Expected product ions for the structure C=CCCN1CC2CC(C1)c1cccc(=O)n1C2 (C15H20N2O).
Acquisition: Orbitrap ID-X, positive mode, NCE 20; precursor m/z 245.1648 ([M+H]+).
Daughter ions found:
0-5%	58.0650
5-30%	98.0963; 203.1178
30-100%	245.1648
